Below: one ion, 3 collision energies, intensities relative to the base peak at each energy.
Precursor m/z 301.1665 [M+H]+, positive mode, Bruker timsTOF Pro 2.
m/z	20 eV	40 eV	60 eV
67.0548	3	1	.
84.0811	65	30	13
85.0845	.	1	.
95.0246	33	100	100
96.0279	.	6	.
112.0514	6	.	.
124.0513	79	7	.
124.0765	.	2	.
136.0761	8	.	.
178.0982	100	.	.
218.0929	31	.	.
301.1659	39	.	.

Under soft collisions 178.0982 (C9H12N3O+) leads; under hard collisions 95.0246 (C4H3N2O+) leads.
Write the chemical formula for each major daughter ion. 178.0982 C9H12N3O+; 124.0513 C5H6N3O+; 95.0246 C4H3N2O+; 84.0811 C5H10N+. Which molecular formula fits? C16H20N4O2. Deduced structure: COc1cccc(NC2CCN(C(=O)c3cc[nH]n3)CC2)c1.
